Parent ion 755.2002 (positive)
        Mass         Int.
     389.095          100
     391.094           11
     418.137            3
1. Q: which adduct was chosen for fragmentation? [2M+Na]+
2. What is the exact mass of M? 366.1050
3. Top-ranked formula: C17H19FN2O4S
4. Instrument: Bruker timsTOF Pro 2
5. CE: 20 eV
6. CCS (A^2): 264.9
